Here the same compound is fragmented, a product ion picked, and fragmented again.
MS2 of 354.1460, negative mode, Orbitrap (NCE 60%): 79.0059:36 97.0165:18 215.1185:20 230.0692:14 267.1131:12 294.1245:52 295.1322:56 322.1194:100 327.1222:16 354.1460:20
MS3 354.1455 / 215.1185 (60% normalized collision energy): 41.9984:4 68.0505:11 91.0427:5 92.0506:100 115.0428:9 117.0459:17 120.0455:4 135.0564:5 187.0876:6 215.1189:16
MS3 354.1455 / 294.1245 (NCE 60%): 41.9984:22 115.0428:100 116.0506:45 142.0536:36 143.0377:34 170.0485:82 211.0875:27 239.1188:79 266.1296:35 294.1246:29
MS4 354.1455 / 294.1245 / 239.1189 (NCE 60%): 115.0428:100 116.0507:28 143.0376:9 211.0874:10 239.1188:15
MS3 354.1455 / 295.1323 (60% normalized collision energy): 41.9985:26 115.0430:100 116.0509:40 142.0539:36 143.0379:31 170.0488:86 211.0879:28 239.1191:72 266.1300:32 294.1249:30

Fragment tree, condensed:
C19H20N3O4-, minus C2H4O2 gives C17H16N3O2-, minus C2HNO gives C15H15N2O-
1. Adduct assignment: [M-H]-
2. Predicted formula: C19H21N3O4
3. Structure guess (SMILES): COC(=O)Cc1cc(=O)n(-c2ccc(C(=O)N3C4CCC3CC4)cc2)[nH]1
